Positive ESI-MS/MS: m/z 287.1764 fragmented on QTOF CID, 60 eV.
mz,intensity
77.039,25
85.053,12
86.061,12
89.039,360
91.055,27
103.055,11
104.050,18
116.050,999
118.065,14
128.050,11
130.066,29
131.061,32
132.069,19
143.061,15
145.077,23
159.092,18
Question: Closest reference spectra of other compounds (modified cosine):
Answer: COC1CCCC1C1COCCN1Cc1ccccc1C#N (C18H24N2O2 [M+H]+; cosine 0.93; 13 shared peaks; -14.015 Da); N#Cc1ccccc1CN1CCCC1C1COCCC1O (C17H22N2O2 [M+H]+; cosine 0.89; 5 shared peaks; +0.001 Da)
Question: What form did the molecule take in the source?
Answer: [M+H]+
Question: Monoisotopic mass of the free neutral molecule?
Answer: 286.1681
Question: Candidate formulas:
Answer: C16H27ClO2 (-2.9 ppm), C17H22N2O2 (+3.5 ppm), C12H20F2N6 (-9.2 ppm); 17 CHNOPSFCl formulas within 10 ppm
Question: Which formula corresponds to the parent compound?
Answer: C17H22N2O2
Question: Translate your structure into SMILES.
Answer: N#Cc1ccccc1CN1CCOCC1C1CCCC1O
